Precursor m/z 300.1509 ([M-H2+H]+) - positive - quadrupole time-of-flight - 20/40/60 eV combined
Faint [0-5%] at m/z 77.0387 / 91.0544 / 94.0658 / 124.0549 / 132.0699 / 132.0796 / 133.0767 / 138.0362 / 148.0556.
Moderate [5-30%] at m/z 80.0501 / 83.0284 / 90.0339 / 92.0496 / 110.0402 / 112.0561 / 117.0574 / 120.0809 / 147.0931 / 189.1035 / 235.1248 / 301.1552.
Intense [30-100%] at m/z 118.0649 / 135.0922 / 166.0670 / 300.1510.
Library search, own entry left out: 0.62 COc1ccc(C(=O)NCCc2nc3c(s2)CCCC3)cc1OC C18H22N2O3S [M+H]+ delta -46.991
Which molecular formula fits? C17H20FN3O
Formula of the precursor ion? C17H19FN3O+
Which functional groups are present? amide; tertiary amine; benzene ring; pyrrolidine; aryl fluoride
Which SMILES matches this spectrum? O=C(CCN1CCCC1c1ccc[nH]1)Nc1ccccc1F
